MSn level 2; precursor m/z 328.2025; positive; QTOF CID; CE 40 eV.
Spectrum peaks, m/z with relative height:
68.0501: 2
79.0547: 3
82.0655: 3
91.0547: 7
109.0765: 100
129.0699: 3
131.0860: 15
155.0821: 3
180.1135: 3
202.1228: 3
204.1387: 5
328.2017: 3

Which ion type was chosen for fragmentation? [M+H]+. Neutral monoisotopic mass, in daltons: 327.1947. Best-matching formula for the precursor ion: C19H26N3O2+. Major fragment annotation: 204.1387 C13H18NO+, 202.1228 C13H16NO+, 131.0860 C10H11+, 109.0765 C6H9N2+, 91.0547 C7H7+. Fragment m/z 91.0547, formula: C7H7+. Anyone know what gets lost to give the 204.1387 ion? C6H8N2O. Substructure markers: 91.0547 = benzyl/tropylium. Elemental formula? C19H25N3O2. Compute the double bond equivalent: 9. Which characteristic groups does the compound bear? amide; benzene ring; morpholine; pyrazole. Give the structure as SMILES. Cc1cc(C)n(CC(=O)N2CCOC(CCc3ccccc3)C2)n1.
